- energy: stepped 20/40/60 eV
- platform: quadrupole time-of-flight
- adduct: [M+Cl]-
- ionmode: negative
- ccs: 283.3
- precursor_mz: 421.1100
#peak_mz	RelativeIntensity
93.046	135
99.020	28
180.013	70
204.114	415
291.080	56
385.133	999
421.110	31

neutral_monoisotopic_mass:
386.1413
So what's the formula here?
C19H22N4O3S
Functional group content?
amide, pyridine, piperidine, thiophene
What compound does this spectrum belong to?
1-{2-[(5-methylthiophen-2-yl)formamido]acetyl}-N-(pyridin-4-yl)piperidine-4-carboxamide
Report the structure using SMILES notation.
O=C(Nc1ccncc1)C1CCN(C(=O)CNC(=O)c2ccc(C)s2)CC1
